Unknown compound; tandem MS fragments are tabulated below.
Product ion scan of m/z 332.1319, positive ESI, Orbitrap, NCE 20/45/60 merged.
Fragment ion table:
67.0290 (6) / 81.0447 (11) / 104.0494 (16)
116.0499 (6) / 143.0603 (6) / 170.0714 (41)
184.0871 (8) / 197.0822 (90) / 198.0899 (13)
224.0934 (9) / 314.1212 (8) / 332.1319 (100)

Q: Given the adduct [M+H]+, what is the neutral mass? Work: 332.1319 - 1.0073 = 331.1246 Da.
There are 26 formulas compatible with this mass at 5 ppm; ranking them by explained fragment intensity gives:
C16H15F2N5O +0.5 ppm, 100%
C19H14FN5 +3.9 ppm, 96%
C8H19F2N7O3S +2.4 ppm, 84%
C8H22FN7O2S2 -4.3 ppm, 69%
Evidence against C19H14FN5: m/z 314.1212 is matched only by C16H14F2N5+ from C16H15F2N5O.
The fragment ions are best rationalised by C16H15F2N5O (delta +0.5 ppm, RDBE 11).
Fragment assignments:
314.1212 C16H14F2N5+, loss of water (H2O)
224.0934 C12H10N5+, loss of C4H6F2O
198.0899 C11H10N4+, loss of C5H6F2NO
197.0822 C11H9N4+, loss of C5H7F2NO
Structural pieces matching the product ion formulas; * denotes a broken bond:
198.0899 *c1[nH]nc2c1c(-c1ccccc1)nn2C
197.0822 *c1[nH]nc2c1c(-c1ccccc1)nn2C
Spectrum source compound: Cn1nc(-c2ccccc2)c2c(NC(=O)C3CC3C(F)F)[nH]nc21, C16H15F2N5O.
